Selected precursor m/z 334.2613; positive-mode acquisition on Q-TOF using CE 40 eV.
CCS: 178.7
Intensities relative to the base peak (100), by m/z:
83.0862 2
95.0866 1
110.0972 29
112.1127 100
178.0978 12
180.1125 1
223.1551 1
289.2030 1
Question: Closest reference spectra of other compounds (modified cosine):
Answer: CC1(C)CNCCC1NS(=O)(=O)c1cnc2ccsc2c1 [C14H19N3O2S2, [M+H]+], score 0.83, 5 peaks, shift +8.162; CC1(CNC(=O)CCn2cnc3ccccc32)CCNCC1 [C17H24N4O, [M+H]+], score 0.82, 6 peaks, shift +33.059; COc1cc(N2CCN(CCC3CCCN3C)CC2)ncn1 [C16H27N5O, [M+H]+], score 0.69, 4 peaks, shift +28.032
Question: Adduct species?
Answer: [M+H]+
Question: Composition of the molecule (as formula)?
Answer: C18H31N5O
Question: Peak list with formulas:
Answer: 178.0978 C9H12N3O+, 112.1127 C7H14N+, 110.0972 C7H12N+
Question: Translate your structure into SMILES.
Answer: CC1CC(CN2CCC(c3nc(C(=O)N(C)C)c[nH]3)CC2)CCN1
